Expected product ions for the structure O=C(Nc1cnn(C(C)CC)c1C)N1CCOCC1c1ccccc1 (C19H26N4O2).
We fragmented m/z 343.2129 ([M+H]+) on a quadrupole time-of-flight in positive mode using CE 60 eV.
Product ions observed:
major (30-100%) | 124.0510 [C5H6N3O+]
moderate (5-30%) | 81.0450 [C4H5N2+] 82.0524 [C4H6N2+] 96.0560 [C4H6N3+] 97.0399 [C4H5N2O+] 107.0239 [C5H3N2O+]
minor (0-5%) | 69.0448 [C3H5N2+] 91.0546 [C7H7+] 103.0546 [C8H7+] 105.0698 [C8H9+] 167.0928 [C7H11N4O+]
CCS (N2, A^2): 185.7
